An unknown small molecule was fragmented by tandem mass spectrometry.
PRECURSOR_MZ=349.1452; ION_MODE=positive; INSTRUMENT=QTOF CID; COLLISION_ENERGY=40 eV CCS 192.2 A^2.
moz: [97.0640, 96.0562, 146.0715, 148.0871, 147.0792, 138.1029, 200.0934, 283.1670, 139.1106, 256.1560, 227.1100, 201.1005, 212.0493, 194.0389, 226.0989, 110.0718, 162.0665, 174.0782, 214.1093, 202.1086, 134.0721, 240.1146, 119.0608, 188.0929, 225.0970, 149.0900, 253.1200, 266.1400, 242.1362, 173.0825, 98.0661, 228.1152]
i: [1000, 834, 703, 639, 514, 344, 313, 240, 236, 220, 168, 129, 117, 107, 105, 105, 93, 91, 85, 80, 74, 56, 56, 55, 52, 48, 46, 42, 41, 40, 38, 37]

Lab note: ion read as [M+H]+, so M = 349.1452 - 1.0073 = 348.1379 Da.
Candidate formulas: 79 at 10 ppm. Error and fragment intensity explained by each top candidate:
C13H25N4O3PS -1.7 ppm, 98%
C20H17FN4O -2.1 ppm, 92%
C15H20N6O2S +3.1 ppm, 99%
C13H22FN4O4P +4.7 ppm, 95%
Top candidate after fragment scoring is C15H20N6O2S at +3.1 ppm with RDBE 9.
Assigned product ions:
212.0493 C8H10N3O2S+, loss of C7H11N3
194.0389 C8H8N3OS+, loss of C7H13N3O
148.0871 C8H10N3+, loss of C7H11N3O2S
146.0715 C8H8N3+, loss of C7H13N3O2S
138.1029 C7H12N3+, loss of C8H9N3O2S
134.0721 C7H8N3+, loss of C8H13N3O2S
119.0608 C7H7N2+, loss of C8H14N4O2S
110.0718 C5H8N3+, loss of C10H13N3O2S
96.0562 C4H6N3+, loss of C11H15N3O2S
Assign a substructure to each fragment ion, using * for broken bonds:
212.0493 *S(=O)(=O)c1cnc2c(c1)c(C)nn2C
148.0871 *c1cnc2c(c1)c(C)nn2C
146.0715 *c1cnc2c(c1)c(C)nn2C
138.1029 *Nc1cc(CCCC)n[nH]1
Everything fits n1[nH]c(NS(=O)(=O)c2cnc3c(c2)c(C)nn3C)cc1CCCC, a C15H20N6O2S molecule.
